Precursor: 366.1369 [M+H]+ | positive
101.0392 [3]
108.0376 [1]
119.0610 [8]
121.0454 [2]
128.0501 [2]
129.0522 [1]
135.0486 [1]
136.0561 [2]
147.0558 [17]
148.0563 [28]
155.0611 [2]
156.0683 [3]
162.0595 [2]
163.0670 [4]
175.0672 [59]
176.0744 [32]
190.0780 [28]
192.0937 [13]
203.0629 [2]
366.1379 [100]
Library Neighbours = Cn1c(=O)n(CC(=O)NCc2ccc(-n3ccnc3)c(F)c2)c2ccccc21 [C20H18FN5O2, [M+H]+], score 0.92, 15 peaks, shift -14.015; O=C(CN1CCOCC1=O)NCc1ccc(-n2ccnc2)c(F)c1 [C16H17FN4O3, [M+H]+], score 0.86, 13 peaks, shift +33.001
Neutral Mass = 365.1288
Formula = C19H16FN5O2
Groups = amide, benzene ring, imidazole, aryl fluoride
Smiles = O=C(Cn1c(=O)[nH]c2ccccc21)NCc1ccc(-n2ccnc2)c(F)c1
Name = N-{[3-fluoro-4-(1H-imidazol-1-yl)phenyl]methyl}-2-(2-oxo-2,3-dihydro-1H-1,3-benzodiazol-1-yl)acetamide
Instrument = Bruker timsTOF Pro 2
Collision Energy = 20/40/60 eV combined
Ccs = 193.2
